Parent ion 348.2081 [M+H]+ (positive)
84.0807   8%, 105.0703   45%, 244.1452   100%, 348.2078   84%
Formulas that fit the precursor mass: C19H26FN3O2 (-0.2 ppm), C20H30NO2P (-1.7 ppm), C12H26FN9S (-2.2 ppm), C22H25N3O (+3.1 ppm), C17H31FNO3P (-5.0 ppm); 27 CHNOPSFCl formulas within 10 ppm. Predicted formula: C22H25N3O. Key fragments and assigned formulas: 244.1452 C14H18N3O+; 105.0703 C8H9+; 84.0807 C5H10N+. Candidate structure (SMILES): CC(c1ccccc1)N1CCC(NC(=O)c2cccc(CC#N)c2)CC1. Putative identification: 3-(cyanomethyl)-N-[1-(1-phenylethyl)piperidin-4-yl]benzamide. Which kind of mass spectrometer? Bruker timsTOF Pro 2. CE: 20 eV. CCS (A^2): 190.1.
